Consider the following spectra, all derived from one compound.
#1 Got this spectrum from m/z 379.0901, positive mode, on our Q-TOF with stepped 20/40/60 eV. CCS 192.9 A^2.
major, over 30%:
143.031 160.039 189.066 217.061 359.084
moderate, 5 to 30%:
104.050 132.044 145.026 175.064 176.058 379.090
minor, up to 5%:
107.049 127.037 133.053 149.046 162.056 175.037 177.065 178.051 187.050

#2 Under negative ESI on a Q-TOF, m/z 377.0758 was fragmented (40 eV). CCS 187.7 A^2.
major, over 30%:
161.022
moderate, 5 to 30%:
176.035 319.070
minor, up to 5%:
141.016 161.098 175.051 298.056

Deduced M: 378.0828 from 379.0901 as [M+H]+; 378.0831 from 377.0758 as [M-H]-.
Formula	C18H13F3N2O4
Fragments	from the [M-H]- precursor, 319.070 C16H10F3N2O2-, 176.035 C9H6NO3-, 161.022 C7H4F3O-
Smiles	c1cc(C(F)(F)F)ccc1OCC(=O)Nc1ccc2c(c1)C(=O)N(C)C2=O
